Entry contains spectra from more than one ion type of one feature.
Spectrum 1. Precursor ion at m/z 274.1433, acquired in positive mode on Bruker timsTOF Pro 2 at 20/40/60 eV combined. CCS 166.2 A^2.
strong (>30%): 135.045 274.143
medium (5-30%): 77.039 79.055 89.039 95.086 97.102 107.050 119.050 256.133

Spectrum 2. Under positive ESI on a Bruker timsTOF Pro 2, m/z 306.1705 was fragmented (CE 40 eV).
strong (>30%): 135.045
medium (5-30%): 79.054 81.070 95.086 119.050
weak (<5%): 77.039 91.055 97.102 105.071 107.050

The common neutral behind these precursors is 305.1622 from 274.1433 as [M+H-CH3OH]+; 305.1632 from 306.1705 as [M+H]+.
Question: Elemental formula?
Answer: C17H23NO4
Question: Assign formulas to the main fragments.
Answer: from the [M+H-CH3OH]+ precursor, 256.133 C16H18NO2+, 135.045 C8H7O2+, 107.050 C7H7O+, 97.102 C7H13+, 77.039 C6H5+
Question: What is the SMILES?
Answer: COC1CCCC(CC(=O)NCc2cccc(C(=O)O)c2)C1
